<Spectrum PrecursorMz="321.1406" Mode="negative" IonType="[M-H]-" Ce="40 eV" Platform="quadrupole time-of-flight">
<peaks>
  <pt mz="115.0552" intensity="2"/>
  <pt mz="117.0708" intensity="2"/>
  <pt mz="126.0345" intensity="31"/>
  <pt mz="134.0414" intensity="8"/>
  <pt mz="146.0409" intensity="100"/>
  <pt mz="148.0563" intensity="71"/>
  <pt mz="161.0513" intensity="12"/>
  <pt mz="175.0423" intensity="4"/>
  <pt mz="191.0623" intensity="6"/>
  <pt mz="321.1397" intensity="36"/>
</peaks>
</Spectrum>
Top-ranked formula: C20H19FN2O
What's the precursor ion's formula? C20H18FN2O-
Which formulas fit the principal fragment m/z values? 191.0623 C10H8FN2O-, 161.0513 C9H6FN2-, 148.0563 C9H7FN-, 146.0409 C9H5FN-, 134.0414 C8H5FN-, 126.0345 C9H4N-
Which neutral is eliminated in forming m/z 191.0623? C10H10
SMILES: O=C(Cc1c[nH]c2ccc(F)cc12)NCC1(c2ccccc2)CC1
